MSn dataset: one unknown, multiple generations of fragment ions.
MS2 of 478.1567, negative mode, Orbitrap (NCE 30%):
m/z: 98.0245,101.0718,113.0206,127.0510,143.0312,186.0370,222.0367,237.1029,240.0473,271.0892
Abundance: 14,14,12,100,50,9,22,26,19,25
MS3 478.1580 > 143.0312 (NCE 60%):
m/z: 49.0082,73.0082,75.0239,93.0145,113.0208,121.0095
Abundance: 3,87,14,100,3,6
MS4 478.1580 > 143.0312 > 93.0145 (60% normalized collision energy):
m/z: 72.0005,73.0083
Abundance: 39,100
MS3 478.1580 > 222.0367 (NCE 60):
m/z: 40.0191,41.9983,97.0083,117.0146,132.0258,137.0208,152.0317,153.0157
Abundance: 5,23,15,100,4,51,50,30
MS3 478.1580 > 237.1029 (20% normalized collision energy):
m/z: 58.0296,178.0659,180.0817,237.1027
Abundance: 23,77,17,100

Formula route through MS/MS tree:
C26H22F2N3O4- -(C19H17N3O3)-> C7H5F2O- -(CH3FO)-> C6H2F-
C26H22F2N3O4- -(C15H16N2O2)-> C11H6F2NO2-
C26H22F2N3O4- -(C11H9F2NO3)-> C15H13N2O-
- Ionization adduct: [M-H]-
- what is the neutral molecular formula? C26H23F2N3O4
- Class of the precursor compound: Carboxylic acids and derivatives / Amino acids, peptides, and analogues
- Propose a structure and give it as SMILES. CC(NC(=O)C(O)c1cc(F)cc(F)c1)C(=O)NC1C(=O)N(C)c2ccccc2-c2ccccc21
